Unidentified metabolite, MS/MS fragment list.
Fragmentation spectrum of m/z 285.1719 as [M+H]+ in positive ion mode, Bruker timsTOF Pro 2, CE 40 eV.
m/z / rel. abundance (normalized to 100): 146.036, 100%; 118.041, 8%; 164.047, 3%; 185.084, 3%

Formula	C16H20N4O
Smiles	O=C(c1cn2cccnc2n1)N(C1CCCCC1)C1CC1
